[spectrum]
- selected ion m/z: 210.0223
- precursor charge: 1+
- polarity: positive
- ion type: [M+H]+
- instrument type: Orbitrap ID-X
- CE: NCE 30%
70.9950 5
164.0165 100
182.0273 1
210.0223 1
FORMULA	C9H7NO3S
GROUPS	carboxylic acid; furan; thiazole
SMILES	O=C(O)Cc1csc(-c2ccco2)n1
